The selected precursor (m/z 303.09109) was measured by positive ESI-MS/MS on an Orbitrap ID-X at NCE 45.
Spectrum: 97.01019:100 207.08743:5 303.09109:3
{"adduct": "[M+H]+", "neutral_mass": "302.0837", "fragments": "207.08743 C9H11N4O2+; 97.01019 C5H5S+", "formula": "C14H14N4O2S", "rdbe": "10", "groups": "pyridine, thiophene, pyrimidine", "smiles": "Cn1c(=O)c2c(NCc3cccs3)ccnc2n(C)c1=O"}
